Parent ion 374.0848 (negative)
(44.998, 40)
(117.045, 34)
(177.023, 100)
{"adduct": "[M+Cl]-", "candidate_formulas": "C17H17N5OS (+0.1 ppm), C13H22FNO6S (+0.6 ppm), C11H22ClF4N3S (-1.5 ppm), C10H20F3NO8 (+3.8 ppm), C14H15F6N3 (-4.8 ppm); 32 CHNOPSFCl formulas within 5 ppm", "formula": "C17H17N5OS", "rdbe": "12", "smiles": "Cc1cccc(NC(=O)CCSc2nnnn2-c2ccccc2)c1", "instrument": "Orbitrap ID-X", "collision_energy": "NCE 20"}
